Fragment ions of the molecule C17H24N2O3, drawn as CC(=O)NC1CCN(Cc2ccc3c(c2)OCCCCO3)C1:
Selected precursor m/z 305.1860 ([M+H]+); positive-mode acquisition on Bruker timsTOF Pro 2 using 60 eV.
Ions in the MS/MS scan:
up to 5%: 95.0487 [C6H7O+] | 5 to 30%: 79.0545 [C6H7+] 105.0339 [C7H5O+] | over 30%: 77.0398 [C6H5+] 123.0449 [C7H7O2+] 135.0445 [C8H7O2+]
